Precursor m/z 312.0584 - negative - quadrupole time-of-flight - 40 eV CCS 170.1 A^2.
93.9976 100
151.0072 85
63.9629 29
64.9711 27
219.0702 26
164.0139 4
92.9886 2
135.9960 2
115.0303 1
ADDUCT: [M-H]-
NEUTRAL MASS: 313.0652
FORMULA: C13H16ClN3O2S
SMILES: CNS(=O)(=O)CC1CCCN1c1ccc(Cl)cc1C#N
